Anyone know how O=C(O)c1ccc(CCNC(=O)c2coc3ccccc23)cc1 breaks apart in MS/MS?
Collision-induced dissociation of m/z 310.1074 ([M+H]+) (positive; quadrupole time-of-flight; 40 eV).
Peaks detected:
strong: 131.0496	145.0287	103.0546	105.0702. medium: 79.0544	77.0385	149.0601	89.0389. weak: 91.0547	119.0498.
Ion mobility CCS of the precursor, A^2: 172.2
